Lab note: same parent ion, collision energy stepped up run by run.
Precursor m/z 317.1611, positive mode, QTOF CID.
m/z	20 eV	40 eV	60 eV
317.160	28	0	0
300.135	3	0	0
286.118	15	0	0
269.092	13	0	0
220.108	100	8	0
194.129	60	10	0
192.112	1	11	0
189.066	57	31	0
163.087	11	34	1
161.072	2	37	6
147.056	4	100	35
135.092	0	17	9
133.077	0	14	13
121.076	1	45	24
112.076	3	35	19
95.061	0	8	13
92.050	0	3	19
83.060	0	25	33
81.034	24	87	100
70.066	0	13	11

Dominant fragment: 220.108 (C11H14N3O2+) at low energy, 81.034 (C5H5O+) at high energy.
1. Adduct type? [M+H]+
2. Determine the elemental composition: C16H20N4O3
3. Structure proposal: CN1C(=O)CCC(C(=O)NCc2ccco2)C1c1ccnn1C
4. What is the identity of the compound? (2S,3S)-N-[(furan-2-yl)methyl]-1-methyl-2-(1-methyl-1H-pyrazol-5-yl)-6-oxopiperidine-3-carboxamide
